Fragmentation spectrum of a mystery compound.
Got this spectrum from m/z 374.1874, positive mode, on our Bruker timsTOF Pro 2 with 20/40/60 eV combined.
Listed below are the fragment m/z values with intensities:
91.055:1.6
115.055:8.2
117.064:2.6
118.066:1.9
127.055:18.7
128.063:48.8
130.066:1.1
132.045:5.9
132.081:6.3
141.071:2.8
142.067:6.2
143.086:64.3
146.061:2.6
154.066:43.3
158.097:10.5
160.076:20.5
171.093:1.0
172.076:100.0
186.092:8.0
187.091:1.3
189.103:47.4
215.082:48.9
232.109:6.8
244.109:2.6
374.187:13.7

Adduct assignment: [M+H]+. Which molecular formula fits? C23H23N3O2. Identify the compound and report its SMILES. O=C(NCC1C2Cc3ccccc3C12)N1CCC2(C1)C(=O)Nc1ccccc12.
